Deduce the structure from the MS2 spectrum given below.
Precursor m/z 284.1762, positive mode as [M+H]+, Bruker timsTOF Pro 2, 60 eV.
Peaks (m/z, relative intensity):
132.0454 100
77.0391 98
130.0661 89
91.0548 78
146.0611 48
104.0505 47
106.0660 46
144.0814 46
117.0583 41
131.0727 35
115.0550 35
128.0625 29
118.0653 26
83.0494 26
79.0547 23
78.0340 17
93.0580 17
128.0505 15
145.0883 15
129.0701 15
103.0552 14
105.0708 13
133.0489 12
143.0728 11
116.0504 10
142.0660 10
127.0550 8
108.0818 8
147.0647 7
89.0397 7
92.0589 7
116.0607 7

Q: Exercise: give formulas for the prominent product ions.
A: 132.0454 C8H6NO+, 130.0661 C9H8N+, 77.0391 C6H5+
Q: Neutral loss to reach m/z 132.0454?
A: C9H16N2
Q: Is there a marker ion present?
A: 91.0548 = benzyl/tropylium, 77.0391 = phenyl
Q: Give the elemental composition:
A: C17H21N3O
Q: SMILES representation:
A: Cc1cc(C)n(Cc2cccc(NC(=O)C3CC3C)c2)n1
Q: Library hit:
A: N-{3-[(3,5-dimethyl-1H-pyrazol-1-yl)methyl]phenyl}-2-methylcyclopropane-1-carboxamide
